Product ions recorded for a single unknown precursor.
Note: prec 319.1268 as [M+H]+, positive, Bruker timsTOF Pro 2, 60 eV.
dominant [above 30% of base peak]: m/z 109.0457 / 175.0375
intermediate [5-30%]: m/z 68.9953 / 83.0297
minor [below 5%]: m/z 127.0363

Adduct [M+H]+ -> M = 319.1268 - 1.0073 = 318.1195 Da
How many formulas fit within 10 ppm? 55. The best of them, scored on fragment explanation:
C14H17F3N2O3 +1.2 ppm, 100%
C9H15FN8O4 -1.6 ppm, 100%
C11H18F4N2O4 -2.3 ppm, 95%
C10H16F2N8S +2.7 ppm, 92%
C14H20F2N2O2S -5.8 ppm, 100%
Both C14H17F3N2O3 and C9H15FN8O4 annotate the same product ions, yet the formula is C14H17F3N2O3 (+1.2 ppm, RDBE 6).
Working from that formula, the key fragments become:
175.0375 C8H6F3O+, loss of C6H12N2O2
68.9953 CF3+, loss of C13H18N2O3
Substructure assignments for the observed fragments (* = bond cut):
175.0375 *Cc1ccc(OC(F)(F)F)cc1
68.9953 *C(F)(F)F
Formula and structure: C14H17F3N2O3; c1cc(OC(F)(F)F)ccc1CN1CCOC(C)C1C(N)=O
